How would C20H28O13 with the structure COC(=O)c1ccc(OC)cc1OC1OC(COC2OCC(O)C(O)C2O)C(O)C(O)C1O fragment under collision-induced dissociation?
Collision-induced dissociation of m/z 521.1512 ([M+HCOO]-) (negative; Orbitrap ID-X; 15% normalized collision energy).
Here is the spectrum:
[
peak_mz: 59.0134 | abundance: 3
peak_mz: 71.0134 | abundance: 4
peak_mz: 89.0240 | abundance: 13
peak_mz: 101.0240 | abundance: 2
peak_mz: 113.0240 | abundance: 2
peak_mz: 125.0239 | abundance: 7
peak_mz: 131.0345 | abundance: 7
peak_mz: 149.0451 | abundance: 16
peak_mz: 181.0500 | abundance: 4
peak_mz: 191.0554 | abundance: 4
peak_mz: 233.0656 | abundance: 2
peak_mz: 293.0862 | abundance: 100
]
